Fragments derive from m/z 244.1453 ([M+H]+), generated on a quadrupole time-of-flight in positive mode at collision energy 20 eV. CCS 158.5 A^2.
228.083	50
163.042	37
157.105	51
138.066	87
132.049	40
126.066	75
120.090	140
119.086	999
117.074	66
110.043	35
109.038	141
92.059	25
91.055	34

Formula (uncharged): C14H17N3O. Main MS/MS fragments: 138.066 C6H8N3O+, 126.066 C5H8N3O+, 119.086 C9H11+, 109.038 C5H5N2O+, 91.055 C7H7+. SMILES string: Cc1cc(C(=O)NCc2ccc(C)cc2C)[nH]n1.
